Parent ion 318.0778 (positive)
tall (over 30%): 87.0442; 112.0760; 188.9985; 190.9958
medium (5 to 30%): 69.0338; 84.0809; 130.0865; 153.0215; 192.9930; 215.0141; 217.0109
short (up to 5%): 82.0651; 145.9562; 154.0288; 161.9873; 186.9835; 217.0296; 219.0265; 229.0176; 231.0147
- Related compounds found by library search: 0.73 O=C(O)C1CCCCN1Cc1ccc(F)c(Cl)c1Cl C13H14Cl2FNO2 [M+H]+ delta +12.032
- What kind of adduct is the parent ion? [M+H]+
- Neutral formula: C13H17Cl2N3O2
- Note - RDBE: 6
- Elucidated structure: O=C(O)CCCN1CCN(c2ncc(Cl)cc2Cl)CC1
- Instrument: Bruker timsTOF Pro 2
- Collision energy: 40 eV
- Collision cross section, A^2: 171.6
